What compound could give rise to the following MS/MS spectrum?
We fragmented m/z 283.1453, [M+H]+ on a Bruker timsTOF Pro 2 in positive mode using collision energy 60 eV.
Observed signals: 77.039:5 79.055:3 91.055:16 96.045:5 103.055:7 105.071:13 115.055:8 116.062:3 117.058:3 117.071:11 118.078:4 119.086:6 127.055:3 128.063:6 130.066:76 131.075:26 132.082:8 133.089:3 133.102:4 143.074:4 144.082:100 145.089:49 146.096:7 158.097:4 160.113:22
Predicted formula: C17H18N2O2
Structure, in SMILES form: Cc1cc2c(cc1C)N(C(=O)COc1cccnc1)CC2
